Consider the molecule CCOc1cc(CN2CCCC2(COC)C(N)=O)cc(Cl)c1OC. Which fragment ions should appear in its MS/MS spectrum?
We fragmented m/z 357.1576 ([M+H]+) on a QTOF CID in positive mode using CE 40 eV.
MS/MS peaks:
121.029 3 C7H5O2+
143.027 2 C7H8ClO+
155.998 6 C7H5ClO2+
171.022 76 C8H8ClO2+
199.053 100 C10H12ClO2+
Collision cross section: 187.1
